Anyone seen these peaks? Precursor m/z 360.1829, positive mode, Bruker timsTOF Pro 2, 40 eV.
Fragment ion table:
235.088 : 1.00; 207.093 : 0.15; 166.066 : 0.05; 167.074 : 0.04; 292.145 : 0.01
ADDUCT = [M+H]+
FORMULA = C21H21N5O
SMILES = Cc1nc2cc(C(=O)NCCCn3cccn3)ccc2n1-c1ccccc1
